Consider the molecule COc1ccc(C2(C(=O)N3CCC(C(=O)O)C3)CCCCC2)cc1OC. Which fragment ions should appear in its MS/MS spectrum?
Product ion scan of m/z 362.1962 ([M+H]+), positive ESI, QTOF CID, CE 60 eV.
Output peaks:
strong (>30%): 151.0761
medium (5-30%): 107.0499 135.0446 136.0525
weak (<5%): 77.0394 79.0542 81.0706 90.0464 91.0545 124.0523 146.0736 177.0917
